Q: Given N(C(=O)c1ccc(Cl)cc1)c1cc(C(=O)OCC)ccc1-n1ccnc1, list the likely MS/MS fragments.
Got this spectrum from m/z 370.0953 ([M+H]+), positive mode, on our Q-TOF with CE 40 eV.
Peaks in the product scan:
abundant, 30-100%: 138.995 [C7H4ClO+]	324.054 [C17H11ClN3O2+]
less abundant, 5-30%: 111.000 [C6H4Cl+]	274.027 [C14H9ClNO3+]	342.064 [C17H13ClN3O3+]
low abundance, 0-5%: 186.067 [C10H8N3O+]	262.074	352.085 [C19H15ClN3O2+]	370.097 [C19H17ClN3O3+]
CCS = 195.1
